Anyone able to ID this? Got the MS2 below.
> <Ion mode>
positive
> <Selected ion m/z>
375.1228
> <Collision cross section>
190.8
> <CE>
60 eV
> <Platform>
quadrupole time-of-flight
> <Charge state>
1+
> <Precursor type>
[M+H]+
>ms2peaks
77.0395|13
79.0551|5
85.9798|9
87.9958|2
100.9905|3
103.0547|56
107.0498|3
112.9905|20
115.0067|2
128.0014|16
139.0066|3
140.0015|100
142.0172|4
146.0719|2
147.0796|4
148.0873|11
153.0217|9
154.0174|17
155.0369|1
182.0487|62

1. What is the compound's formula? C18H19ClN4O3
2. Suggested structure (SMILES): O=C(NCC(C(=O)O)c1ccccc1)c1nc(N2CCCC2)ncc1Cl
3. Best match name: 3-{[5-chloro-2-(pyrrolidin-1-yl)pyrimidin-4-yl]formamido}-2-phenylpropanoic acid
